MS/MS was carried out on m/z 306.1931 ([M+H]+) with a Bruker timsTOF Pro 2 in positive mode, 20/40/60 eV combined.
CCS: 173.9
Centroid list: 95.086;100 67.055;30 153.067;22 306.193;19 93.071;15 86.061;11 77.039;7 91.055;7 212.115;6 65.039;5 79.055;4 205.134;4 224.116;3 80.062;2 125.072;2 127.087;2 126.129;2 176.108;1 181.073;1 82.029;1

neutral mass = 305.1852
precursor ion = C15H24N5O2+
fragments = 95.086 C7H11+, 93.071 C7H9+, 67.055 C5H7+
formula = C15H23N5O2
rdbe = 7
groups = amide
name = N-(dicyclopropylmethyl)-1-[(dimethylcarbamoyl)methyl]-N-methyl-1H-1,2,3-triazole-4-carboxamide
smiles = n1nn(CC(=O)N(C)C)cc1C(=O)N(C)C(C1CC1)C1CC1
